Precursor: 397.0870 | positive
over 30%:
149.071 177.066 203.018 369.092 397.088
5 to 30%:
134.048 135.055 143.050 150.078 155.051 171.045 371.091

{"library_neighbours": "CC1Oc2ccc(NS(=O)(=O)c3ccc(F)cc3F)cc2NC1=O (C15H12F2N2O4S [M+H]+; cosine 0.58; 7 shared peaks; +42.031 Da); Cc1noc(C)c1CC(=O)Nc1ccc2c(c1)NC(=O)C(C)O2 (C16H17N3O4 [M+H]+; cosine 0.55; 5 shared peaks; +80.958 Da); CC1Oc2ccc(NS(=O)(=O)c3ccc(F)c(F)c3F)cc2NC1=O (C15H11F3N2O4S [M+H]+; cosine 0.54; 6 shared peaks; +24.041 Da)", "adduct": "[M+H]+", "candidate_formulas": "C17H17FN2O6S (+1.5 ppm), C10H22FN2O9PS (+7.5 ppm), C14H18ClF5O5 (+8.7 ppm), C13H18F5O6P (+9.1 ppm); 220 CHNOPSFCl formulas within 10 ppm", "formula": "C17H17FN2O6S", "fragments": "369.092 C16H18FN2O5S+, 203.018 C8H8FO3S+, 155.051 C8H8FO2+, 149.071 C8H9N2O+, 143.050 C7H8FO2+, 135.055 C7H7N2O+, 134.048 C7H6N2O+", "name": "2-fluoro-4,5-dimethoxy-N-(2-methyl-3-oxo-3,4-dihydro-2H-1,4-benzoxazin-6-yl)benzene-1-sulfonamide", "smiles": "COc1cc(F)c(S(=O)(=O)Nc2ccc3c(c2)NC(=O)C(C)O3)cc1OC", "instrument": "Bruker timsTOF Pro 2", "collision_energy": "stepped 20/40/60 eV", "ccs": "198.1"}
